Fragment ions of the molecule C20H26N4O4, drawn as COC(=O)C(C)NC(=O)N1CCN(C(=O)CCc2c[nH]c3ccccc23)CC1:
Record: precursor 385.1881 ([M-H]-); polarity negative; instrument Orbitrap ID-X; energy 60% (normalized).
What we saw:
41.0027;0.048
41.9979;0.227
58.0291;1.000
72.0447;0.372
84.0445;0.049
85.0762;0.056
113.0109;0.164
113.0343;0.045
125.0710;0.155
127.0866;0.834
